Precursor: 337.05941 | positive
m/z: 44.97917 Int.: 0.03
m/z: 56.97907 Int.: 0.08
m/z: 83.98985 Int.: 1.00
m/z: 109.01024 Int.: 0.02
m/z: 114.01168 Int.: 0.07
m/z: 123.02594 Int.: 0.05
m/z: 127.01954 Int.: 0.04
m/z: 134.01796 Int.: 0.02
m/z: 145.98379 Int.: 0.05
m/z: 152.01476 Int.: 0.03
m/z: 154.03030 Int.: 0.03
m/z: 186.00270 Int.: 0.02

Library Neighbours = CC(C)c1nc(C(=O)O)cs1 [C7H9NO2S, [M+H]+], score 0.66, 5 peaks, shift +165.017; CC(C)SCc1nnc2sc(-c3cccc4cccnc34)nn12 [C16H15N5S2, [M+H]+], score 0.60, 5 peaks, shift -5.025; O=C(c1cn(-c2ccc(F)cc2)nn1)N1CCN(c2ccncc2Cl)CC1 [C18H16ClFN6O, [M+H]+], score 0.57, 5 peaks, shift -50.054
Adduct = [M+H]+
Formula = C14H16N4S3
Fragments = 154.03030 C5H6N4S+, 123.02594 C7H7S+, 56.97907 C2HS+
Smiles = CC(C)SCc1nnc2sc(CSc3ccccc3)nn12
Instrument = Orbitrap ID-X
Collision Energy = NCE 60%
